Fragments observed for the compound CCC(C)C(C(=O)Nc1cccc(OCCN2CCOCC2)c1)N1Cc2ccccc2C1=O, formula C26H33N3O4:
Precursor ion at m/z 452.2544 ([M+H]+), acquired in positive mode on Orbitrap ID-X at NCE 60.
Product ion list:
69.070 21 C5H9+
70.065 3 C4H8N+
114.091 11 C6H12NO+
134.060 68 C8H8NO+
146.060 100 C9H8NO+
160.076 4 C10H10NO+
202.123 56 C13H16NO+
